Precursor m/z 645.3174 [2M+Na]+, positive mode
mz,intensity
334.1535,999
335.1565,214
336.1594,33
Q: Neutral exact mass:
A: 311.1634
Q: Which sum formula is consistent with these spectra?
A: C18H21N3O2
Q: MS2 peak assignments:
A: 334.1535 C18H21N3NaO2+
Q: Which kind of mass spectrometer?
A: Bruker timsTOF Pro 2
Q: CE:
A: 40 eV
Q: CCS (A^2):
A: 253.6
